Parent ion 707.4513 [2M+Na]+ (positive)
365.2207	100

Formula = C21H30N2O2
Instrument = Bruker timsTOF Pro 2
Collision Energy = 20 eV
Ccs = 259.3
